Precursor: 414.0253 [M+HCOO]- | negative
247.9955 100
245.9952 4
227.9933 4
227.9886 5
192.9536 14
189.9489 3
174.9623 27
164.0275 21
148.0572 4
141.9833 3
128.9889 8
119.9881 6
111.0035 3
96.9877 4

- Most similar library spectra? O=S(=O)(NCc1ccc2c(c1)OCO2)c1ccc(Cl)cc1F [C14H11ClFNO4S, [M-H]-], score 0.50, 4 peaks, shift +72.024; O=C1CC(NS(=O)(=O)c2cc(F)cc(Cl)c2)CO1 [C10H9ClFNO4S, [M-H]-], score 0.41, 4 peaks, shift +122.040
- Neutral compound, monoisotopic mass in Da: 369.0272
- Formulas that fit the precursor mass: C13H17ClFNO4S2 (-0.2 ppm), C13H8F5NO6 (-0.2 ppm), C11H17Cl2N5OS2 (+5.3 ppm), C13H14ClF2NO5S (+5.9 ppm), C13H7F3N5O3P (+8.8 ppm); 151 CHNOPSFCl formulas within 10 ppm
- Suggest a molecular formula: C13H17ClFNO4S2
- For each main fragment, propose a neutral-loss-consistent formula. 247.9955 C9H8ClFNO2S-, 192.9536 C6H3ClFO2S-, 174.9623 C6H4ClO2S-
- Can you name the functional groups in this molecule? sulfone; sulfonamide; benzene ring; aryl fluoride; aryl chloride
- SMILES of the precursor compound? CC(CS(C)(=O)=O)N(C1CC1)S(=O)(=O)c1ccc(Cl)cc1F
- Which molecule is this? 4-chloro-N-cyclopropyl-2-fluoro-N-(1-methanesulfonylpropan-2-yl)benzene-1-sulfonamide
- Instrument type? Bruker timsTOF Pro 2
- CE: 40 eV
- Collision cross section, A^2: 180.9
